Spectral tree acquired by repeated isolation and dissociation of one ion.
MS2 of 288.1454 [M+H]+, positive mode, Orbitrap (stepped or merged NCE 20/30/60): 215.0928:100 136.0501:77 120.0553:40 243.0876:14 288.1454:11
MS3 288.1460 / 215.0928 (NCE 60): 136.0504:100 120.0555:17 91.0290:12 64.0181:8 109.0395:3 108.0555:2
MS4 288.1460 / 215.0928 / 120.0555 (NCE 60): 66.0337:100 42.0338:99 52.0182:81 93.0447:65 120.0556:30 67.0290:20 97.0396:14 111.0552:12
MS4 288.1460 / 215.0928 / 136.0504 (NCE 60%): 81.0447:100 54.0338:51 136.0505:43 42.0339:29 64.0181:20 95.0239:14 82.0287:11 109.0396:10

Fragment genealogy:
C14H18N5O2+, minus C3H7NO gives C11H11N4O+, minus C5H5NO gives C6H6N3+
Candidate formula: C14H17N5O2. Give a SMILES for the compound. CN(C)C(=O)C1CCCN1C(=O)c1nccn2ccnc12.
